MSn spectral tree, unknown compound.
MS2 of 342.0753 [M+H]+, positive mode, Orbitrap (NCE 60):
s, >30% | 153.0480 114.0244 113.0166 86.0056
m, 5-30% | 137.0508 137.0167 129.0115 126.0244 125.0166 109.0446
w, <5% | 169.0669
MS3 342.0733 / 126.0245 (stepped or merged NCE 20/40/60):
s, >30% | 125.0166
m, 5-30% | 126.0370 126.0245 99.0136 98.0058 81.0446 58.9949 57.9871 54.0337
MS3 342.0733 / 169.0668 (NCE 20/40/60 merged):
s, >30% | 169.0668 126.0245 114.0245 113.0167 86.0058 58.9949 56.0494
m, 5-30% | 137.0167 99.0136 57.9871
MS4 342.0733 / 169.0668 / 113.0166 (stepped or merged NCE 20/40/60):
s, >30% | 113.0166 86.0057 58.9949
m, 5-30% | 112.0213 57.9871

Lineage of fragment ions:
C14H17FN3O2S2+, minus C9H11FNO2S gives C5H6N2S+
C14H17FN3O2S2+, minus C7H6FO2S gives C7H11N3S+, minus C3H6N gives C4H5N2S+
FORMULA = C14H16FN3O2S2
SMILES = Cc1cc(S(=O)(=O)NC2CCN(c3nccs3)C2)ccc1F
